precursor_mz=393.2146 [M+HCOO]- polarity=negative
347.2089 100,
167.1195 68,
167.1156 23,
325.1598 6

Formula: C18H28N4O3
Smiles: Cc1noc(C)c1C(C)CNC(=O)N1CCCN(C(=O)C2CC2)CC1
Instrument: Bruker timsTOF Pro 2
Collision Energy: 20 eV
Ccs: 194.9
